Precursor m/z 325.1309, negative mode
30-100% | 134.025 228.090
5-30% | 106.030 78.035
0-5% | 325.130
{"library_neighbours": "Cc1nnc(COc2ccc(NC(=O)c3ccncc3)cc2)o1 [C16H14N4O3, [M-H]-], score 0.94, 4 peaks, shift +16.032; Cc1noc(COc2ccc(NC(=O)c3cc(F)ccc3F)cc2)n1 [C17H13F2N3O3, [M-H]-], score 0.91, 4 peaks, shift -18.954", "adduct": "[M-H]-", "formula": "C17H18N4O3", "fragments": "228.090 C13H12N2O2-, 134.025 C7H4NO2-, 106.030 C6H4NO-", "groups": "amide; nitrile; benzene ring", "smiles": "Cc1nnc(COc2ccc(NC(=O)C3(C#N)CCCC3)cc2)o1", "instrument": "Bruker timsTOF Pro 2", "collision_energy": "20/40/60 eV combined", "ccs": "185.7"}
